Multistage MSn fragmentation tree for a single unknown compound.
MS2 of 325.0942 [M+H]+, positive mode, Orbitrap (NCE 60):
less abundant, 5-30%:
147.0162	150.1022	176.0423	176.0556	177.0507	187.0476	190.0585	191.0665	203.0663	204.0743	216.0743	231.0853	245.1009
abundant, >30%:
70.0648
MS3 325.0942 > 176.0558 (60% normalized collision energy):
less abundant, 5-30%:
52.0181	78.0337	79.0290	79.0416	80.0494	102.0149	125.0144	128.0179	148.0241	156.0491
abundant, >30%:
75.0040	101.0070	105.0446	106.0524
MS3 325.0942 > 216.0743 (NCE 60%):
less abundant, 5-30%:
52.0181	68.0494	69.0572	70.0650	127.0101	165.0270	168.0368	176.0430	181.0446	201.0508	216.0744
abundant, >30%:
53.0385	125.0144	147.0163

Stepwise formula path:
C11H16F3N4O2S+ -(C2H7NO2S)-> C9H9F3N3+
Based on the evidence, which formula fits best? C11H15F3N4O2S
Proposed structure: CN(C1CCN(c2cc(C(F)(F)F)ncn2)C1)S(C)(=O)=O
What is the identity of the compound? N-methyl-N-{1-[6-(trifluoromethyl)pyrimidin-4-yl]pyrrolidin-3-yl}methanesulfonamide
